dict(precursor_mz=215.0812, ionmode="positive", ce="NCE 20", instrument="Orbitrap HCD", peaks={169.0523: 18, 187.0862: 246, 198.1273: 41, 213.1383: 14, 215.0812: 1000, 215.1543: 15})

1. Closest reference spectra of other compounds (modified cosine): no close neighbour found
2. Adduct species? [M+H-H2O]+
3. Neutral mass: 232.0848
4. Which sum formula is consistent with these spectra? C12H12N2O3
5. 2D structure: Cn1c(CCC(=O)O)nc(=O)c2ccccc21
